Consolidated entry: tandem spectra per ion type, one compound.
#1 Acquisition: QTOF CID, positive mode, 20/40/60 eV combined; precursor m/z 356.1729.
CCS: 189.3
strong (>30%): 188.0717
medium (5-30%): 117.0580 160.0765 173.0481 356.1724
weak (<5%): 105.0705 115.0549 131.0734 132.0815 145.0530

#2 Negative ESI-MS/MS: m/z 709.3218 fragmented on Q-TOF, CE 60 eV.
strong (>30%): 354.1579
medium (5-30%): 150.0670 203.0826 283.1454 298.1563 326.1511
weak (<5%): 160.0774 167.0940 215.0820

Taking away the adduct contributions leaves 355.1656 from 356.1729 as [M+H]+; 355.1645 from 709.3218 as [2M-H]-.
1. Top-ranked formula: C18H21N5O3
2. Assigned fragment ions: from the [2M-H]- precursor, 354.1579 C18H20N5O3-; 326.1511 C18H20N3O3-; 298.1563 C17H20N3O2-; 203.0826 C11H11N2O2-; 150.0670 C7H8N3O-
3. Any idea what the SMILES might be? c1(C2CCCCN2C(=O)c2ccc3c(c2)C(C)(C)C(=O)N3)nc(=O)[nH][nH]1
